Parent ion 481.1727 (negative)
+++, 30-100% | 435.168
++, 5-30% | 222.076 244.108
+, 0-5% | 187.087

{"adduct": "[M+HCOO]-", "neutral_mass": "436.1747", "candidate_formulas": "C23H24N4O5 (-0.4 ppm), C16H29F4N2O5P (-1.2 ppm), C14H33ClN4O7S (-3.1 ppm), C13H25ClF4N8O2 (+4.5 ppm); 93 CHNOPSFCl formulas within 5 ppm", "formula": "C23H24N4O5", "smiles": "CCOC(=O)c1cccc(NC(=O)Cn2c(=O)c(CCC(=O)NC)nc3ccccc32)c1", "name": "ETHYL 3-(2-{3-[2-(METHYLCARBAMOYL)ETHYL]-2-OXO-1,2-DIHYDROQUINOXALIN-1-YL}ACETAMIDO)BENZOATE", "instrument": "Orbitrap ID-X", "collision_energy": "15% (normalized)"}
